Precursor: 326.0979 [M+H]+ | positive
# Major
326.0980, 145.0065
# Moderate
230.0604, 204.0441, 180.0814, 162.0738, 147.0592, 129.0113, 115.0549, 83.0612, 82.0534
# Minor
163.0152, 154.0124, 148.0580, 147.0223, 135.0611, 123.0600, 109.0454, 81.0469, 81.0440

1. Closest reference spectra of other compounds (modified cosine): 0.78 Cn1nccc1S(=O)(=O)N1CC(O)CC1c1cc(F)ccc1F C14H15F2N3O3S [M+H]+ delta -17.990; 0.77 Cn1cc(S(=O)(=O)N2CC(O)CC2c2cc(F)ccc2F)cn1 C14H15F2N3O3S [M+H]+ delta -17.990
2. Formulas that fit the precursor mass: C10H19ClF3NO5 (+0.7 ppm), C10H15F3N5O2P (-2.8 ppm), C14H16FN3O3S (+3.0 ppm), C8H17FN7O2PS (+6.2 ppm); 67 CHNOPSFCl formulas within 10 ppm
3. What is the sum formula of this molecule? C14H16FN3O3S
4. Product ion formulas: 180.0814 C10H11FNO+; 145.0065 C4H5N2O2S+; 129.0113 C4H5N2OS+; 83.0612 C4H7N2+; 82.0534 C4H6N2+
5. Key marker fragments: 109.0454 = fluorobenzyl
6. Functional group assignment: alcohol; sulfonamide; benzene ring; pyrrolidine; pyrazole; aryl fluoride
7. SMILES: Cn1cc(S(=O)(=O)N2CC(O)CC2c2ccc(F)cc2)cn1
8. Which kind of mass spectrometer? Bruker timsTOF Pro 2
9. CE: stepped 20/40/60 eV
10. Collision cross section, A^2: 242.2
